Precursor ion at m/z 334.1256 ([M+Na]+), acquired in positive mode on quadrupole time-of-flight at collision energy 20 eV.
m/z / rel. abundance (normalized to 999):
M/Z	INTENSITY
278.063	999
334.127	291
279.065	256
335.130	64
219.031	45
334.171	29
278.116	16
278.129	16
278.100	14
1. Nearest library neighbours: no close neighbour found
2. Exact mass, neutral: 311.1355
3. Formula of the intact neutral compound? C16H22FNO2S
4. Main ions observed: 278.063 C12H14FNNaO2S+
5. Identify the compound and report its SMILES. CC(C)(C)S(=O)CCNC(=O)C1(c2ccc(F)cc2)CC1
6. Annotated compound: 1-(4-fluorophenyl)-N-[2-(2-methylpropane-2-sulfinyl)ethyl]cyclopropane-1-carboxamide
